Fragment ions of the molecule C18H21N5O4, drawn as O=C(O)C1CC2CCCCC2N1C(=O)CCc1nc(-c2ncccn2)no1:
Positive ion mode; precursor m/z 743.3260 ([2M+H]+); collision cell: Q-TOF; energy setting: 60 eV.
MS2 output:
INTENSE | 124.1123, 203.0568, 326.1622
MODERATE | 121.0511, 170.1179, 175.0618
CCS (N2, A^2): 268.2
